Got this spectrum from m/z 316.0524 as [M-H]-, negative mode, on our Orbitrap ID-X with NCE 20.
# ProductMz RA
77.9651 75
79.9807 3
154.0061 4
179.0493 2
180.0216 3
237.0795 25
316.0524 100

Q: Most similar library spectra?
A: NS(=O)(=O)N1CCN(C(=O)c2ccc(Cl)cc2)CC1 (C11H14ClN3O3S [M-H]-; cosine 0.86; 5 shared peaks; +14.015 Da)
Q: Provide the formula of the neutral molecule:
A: C12H16ClN3O3S
Q: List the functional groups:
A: amide, sulfonamide, benzene ring, aryl chloride
Q: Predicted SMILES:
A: O=S(N)(=O)N1CCCN(C(=O)c2ccc(Cl)cc2)CC1
